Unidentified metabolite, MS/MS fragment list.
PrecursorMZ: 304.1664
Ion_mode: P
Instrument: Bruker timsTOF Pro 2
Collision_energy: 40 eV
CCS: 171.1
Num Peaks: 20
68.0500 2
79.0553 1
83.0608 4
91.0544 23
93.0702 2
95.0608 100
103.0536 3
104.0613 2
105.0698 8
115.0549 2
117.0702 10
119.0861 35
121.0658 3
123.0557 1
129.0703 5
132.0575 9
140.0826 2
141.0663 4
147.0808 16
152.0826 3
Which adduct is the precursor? [M+H]+. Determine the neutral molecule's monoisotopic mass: 303.1583. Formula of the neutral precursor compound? C16H21N3O3. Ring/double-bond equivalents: 8. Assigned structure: Cc1cccc(OCC(O)CNC(=O)Cn2cc(C)cn2)c1.
